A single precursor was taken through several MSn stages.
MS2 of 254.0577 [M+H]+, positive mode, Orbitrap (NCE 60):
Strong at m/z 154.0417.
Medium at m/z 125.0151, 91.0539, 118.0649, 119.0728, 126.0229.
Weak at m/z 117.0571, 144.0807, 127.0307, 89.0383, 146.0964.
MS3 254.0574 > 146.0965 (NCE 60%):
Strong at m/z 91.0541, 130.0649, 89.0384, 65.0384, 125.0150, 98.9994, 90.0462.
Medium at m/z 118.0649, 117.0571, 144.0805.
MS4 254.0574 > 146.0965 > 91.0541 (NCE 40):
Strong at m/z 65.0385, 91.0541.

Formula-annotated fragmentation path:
C12H13ClNO3+ -(C2HClO3)-> C10H12N+ -(C3H5N)-> C7H7+
Which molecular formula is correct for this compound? C12H12ClNO3. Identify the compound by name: 1-(5-chloro-2-methylphenyl)-5-oxopyrrolidine-3-carboxylic acid. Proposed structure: Cc1ccc(Cl)cc1N1CC(C(=O)O)CC1=O.
